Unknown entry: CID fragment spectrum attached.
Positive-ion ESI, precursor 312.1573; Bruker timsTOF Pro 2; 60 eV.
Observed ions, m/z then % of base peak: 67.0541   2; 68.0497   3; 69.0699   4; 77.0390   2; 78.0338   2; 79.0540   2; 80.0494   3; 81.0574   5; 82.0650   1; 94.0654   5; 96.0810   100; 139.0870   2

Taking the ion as [M+H]+, the neutral mass is 312.1573 - 1.0073 = 311.1500 Da.
Mass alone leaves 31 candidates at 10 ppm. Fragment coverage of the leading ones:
C15H17N7O +1.8 ppm, 100%
C10H17F4N7 +6.0 ppm, 100%
C14H21N3O5 +6.1 ppm, 100%
No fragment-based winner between C15H17N7O and C10H17F4N7; C15H17N7O is assigned (+1.8 ppm, RDBE 11).
Going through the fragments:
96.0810 C6H10N+, loss of C9H8N6O
94.0654 C6H8N+, loss of C9H10N6O
81.0574 C5H7N+, loss of C10H11N6O
69.0699 C5H9+, loss of C10H9N7O
Fragment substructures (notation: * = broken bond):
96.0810 *CC1CCCN1C*
94.0654 *CC1CCCN1C*
Result: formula C15H17N7O, SMILES c1ccc(-c2noc(CN3CCCC3Cn3cncn3)n2)nc1
Other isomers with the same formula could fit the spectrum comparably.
